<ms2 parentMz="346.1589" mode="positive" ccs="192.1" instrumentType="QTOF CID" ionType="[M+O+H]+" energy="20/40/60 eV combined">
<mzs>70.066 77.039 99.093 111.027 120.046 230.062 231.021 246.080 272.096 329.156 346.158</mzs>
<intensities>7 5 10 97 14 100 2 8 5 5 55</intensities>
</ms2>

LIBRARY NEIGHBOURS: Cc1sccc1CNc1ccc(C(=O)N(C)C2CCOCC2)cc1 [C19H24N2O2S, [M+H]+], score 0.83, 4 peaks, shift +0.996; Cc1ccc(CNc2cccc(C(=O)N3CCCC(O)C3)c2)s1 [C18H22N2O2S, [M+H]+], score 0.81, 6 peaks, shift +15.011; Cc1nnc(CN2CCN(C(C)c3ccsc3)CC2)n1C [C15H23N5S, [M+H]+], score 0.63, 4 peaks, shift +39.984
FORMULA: C18H23N3OS
FRAGMENTS: 246.080 C13H14N2OS+, 230.062 C13H12NOS+, 111.027 C6H7S+, 99.093 C5H11N2+, 70.066 C4H8N+
DIAGNOSTIC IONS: 77.039 = phenyl
SMILES: Cc1ccc(CNc2ccc(C(=O)N3CCN(C)CC3)cc2)s1
